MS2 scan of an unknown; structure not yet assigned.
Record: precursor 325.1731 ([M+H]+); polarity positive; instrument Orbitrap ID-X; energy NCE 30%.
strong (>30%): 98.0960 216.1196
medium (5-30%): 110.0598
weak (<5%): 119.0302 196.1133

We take [M+H]+, so the intact neutral weighs 325.1731 - 1.0073 = 324.1658 Da.
Accurate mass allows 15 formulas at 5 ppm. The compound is C17H22F2N2O2 (+2.7 ppm, 7 rings plus double bonds).
Annotated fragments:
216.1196 C11H16F2NO+, loss of C6H7NO
110.0598 C6H8NO+, loss of C11H15F2NO
98.0960 C6H12N+, loss of C11H11F2NO2
Fragment-to-structure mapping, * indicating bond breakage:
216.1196 *CC1CCN(C(=O)C2CC(F)(F)C2)CC1
110.0598 *Oc1ccncc1C
98.0960 *CC1CCN(*)CC1
Note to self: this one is Cc1cnccc1OCC1CCN(C(=O)C2CC(F)(F)C2)CC1, C17H22F2N2O2.
